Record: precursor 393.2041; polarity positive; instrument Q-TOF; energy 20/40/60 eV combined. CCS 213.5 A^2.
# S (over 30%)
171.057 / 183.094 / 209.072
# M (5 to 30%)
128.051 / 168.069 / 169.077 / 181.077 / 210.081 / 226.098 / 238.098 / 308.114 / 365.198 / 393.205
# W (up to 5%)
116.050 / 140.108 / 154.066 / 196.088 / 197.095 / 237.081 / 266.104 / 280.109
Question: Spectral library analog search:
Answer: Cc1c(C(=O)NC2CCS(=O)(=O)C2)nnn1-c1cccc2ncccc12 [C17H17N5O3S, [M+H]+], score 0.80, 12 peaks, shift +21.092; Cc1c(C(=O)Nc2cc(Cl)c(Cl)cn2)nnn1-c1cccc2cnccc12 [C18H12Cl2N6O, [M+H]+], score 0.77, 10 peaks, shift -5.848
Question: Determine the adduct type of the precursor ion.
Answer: [M+H]+
Question: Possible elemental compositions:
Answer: C21H24N6O2 (+1.9 ppm), C15H32ClF3N4S (-5.1 ppm), C14H29N6O5P (+8.0 ppm); 85 CHNOPSFCl formulas within 10 ppm
Question: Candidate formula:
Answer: C21H24N6O2
Question: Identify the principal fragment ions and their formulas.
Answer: 308.114 C16H14N5O2+; 210.081 C11H8N5+; 128.051 C9H6N+
Question: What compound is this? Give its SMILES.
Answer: c1ccc2c(-n3nnc(C(=O)NCCC(=O)NC4CCCC4)c3C)cccc2n1
